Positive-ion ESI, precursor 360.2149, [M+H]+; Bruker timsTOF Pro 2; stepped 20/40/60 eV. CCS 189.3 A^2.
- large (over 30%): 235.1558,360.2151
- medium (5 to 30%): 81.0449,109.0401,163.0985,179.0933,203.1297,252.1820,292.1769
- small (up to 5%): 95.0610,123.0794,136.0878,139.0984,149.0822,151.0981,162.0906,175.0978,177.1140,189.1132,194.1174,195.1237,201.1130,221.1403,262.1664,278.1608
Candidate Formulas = C17H25N7O2 (+1.8 ppm), C16H29F4NO3 (-2.0 ppm), C22H27F2NO (+4.3 ppm), C13H31ClFN5O3 (-6.5 ppm), C18H30FNO5 (-8.8 ppm); 35 CHNOPSFCl formulas within 10 ppm
Formula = C17H25N7O2
Fragments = 252.1820 C12H22N5O+; 235.1558 C12H19N4O+; 109.0401 C5H5N2O+
Rdbe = 9
Smiles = COC1CC(CNC(=O)Cn2ccnc2)N(c2cc(N(C)C)ncn2)C1
Name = N-{[(2R,4R)-1-[6-(dimethylamino)pyrimidin-4-yl]-4-methoxypyrrolidin-2-yl]methyl}-2-(1H-imidazol-1-yl)acetamide
